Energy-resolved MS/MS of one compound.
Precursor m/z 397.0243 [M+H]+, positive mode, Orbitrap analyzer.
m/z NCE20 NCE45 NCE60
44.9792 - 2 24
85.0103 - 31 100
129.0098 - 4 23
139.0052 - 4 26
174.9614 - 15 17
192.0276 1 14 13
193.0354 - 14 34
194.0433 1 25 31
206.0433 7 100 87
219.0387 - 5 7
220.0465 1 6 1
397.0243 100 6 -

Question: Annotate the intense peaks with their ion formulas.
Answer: 206.0433 C11H9FNS+, 194.0433 C10H9FNS+, 192.0276 C10H7FNS+, 174.9614 C6H4ClO2S+
Question: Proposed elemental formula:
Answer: C17H14ClFN2O2S2
Question: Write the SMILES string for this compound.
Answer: O=S(=O)(NCCc1csc(-c2ccc(F)cc2)n1)c1cccc(Cl)c1
